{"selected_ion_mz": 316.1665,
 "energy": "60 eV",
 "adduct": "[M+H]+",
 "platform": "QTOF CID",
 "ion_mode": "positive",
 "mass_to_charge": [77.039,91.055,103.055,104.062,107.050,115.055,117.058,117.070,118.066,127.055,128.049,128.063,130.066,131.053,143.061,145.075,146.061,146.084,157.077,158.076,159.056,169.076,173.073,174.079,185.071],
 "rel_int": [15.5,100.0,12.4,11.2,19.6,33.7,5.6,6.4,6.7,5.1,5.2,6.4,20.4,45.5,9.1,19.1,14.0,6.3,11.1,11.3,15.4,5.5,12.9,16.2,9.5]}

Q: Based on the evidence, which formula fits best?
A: C17H21N3O3
Q: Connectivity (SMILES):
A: COc1ccccc1C1(c2noc(C3OCCC3CN)n2)CC1
